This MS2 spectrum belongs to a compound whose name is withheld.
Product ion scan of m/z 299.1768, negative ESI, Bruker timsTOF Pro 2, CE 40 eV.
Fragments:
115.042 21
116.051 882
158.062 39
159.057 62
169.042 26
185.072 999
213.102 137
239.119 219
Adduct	[M-H]-
Formula	C18H24N2O2
Groups	amide; benzene ring; indole
Smiles	CC1(C)C(NC(=O)c2cccc3cc[nH]c23)CC1OC(C)C
Name	N-[2,2-dimethyl-3-(propan-2-yloxy)cyclobutyl]-1H-indole-7-carboxamide
